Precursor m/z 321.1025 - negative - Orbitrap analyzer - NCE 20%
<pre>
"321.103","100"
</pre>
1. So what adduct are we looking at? [M-H]-
2. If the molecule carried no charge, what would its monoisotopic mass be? 322.1100
3. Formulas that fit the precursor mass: C14H18N4O3S (-0.6 ppm), C13H20ClFN2O4 (+0.7 ppm), C12H12F2N8O (-1.4 ppm), C10H22F3N2O2PS (+1.9 ppm); 30 CHNOPSFCl formulas within 5 ppm
4. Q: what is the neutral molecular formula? C14H18N4O3S
